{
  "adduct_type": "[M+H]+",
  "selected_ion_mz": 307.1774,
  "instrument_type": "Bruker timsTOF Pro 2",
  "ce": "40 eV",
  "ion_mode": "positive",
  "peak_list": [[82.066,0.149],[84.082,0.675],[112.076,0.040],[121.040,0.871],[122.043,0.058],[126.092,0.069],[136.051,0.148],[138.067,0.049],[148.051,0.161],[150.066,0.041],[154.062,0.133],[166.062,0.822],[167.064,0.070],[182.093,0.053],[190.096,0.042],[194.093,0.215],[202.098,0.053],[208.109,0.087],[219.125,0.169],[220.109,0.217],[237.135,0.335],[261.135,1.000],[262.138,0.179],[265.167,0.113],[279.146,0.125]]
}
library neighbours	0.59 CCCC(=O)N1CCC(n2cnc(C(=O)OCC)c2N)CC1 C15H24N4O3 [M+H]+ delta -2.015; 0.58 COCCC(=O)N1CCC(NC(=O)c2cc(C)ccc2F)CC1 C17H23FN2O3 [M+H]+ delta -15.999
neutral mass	306.1692
formula	C15H22N4O3
fragments	261.135 C13H17N4O2+; 166.062 C7H8N3O2+; 121.040 C6H5N2O+
smiles	CCOC(=O)c1cnc(NCC2CCN(C(C)=O)C2)nc1C
